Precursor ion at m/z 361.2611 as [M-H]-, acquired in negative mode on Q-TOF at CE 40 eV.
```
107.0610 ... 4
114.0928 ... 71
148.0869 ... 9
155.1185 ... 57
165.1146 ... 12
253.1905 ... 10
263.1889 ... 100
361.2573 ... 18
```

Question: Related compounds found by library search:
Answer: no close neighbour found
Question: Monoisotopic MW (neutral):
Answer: 362.2682
Question: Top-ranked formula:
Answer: C20H34N4O2
Question: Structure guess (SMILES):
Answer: Cn1cc(C2CN(C(=O)CC(C)(C)C)CC2NC(=O)CC(C)(C)C)cn1
Question: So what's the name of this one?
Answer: rac-N-[(3R,4S)-1-(3,3-dimethylbutanoyl)-4-(1-methyl-1H-pyrazol-4-yl)pyrrolidin-3-yl]-3,3-dimethylbutanamide
